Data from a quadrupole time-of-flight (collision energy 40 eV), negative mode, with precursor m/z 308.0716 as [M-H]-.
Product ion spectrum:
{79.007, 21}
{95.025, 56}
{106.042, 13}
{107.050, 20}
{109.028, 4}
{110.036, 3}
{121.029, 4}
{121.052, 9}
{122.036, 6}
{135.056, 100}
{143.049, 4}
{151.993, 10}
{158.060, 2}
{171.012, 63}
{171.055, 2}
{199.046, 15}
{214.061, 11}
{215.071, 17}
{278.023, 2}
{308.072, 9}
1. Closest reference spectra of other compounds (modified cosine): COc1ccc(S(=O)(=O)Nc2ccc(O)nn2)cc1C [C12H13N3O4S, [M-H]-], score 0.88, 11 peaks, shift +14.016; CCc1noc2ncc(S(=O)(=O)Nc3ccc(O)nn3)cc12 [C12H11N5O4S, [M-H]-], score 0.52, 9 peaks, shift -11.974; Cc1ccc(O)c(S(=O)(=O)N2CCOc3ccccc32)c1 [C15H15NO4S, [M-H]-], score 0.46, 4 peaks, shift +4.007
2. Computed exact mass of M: 309.0783
3. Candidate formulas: C13H15N3O4S (+1.8 ppm), C9H14F2N5O3P (-4.4 ppm), C10H13F2N3O6 (+5.3 ppm), C14H16NO5P (+7.3 ppm); 56 CHNOPSFCl formulas within 10 ppm
4. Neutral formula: C13H15N3O4S
5. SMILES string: CCOc1ccc(S(=O)(=O)Nc2ccc(O)nn2)c(C)c1
